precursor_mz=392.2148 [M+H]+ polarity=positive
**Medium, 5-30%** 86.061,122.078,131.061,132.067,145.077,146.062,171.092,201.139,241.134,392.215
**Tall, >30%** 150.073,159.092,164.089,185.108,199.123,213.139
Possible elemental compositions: C23H31ClFNO (-0.8 ppm), C12H30FN5O8 (-0.8 ppm), C21H27F2N3O2 (+1.0 ppm), C10H27F2N9O5 (-7.2 ppm), C16H25F4N7 (-8.3 ppm); 63 CHNOPSFCl formulas within 10 ppm
Give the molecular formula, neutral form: C21H27F2N3O2
Major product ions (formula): 213.139 C14H17N2+; 185.108 C12H13N2+; 164.089 C7H12F2NO+; 159.092 C10H11N2+; 150.073 C6H10F2NO+
Connectivity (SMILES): c12ccccc1nc(C1CCCCC1)n2CC(=O)N1CCOCC1CC(F)F
Instrument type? Bruker timsTOF Pro 2
CE: 60 eV
Collision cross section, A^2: 190.7
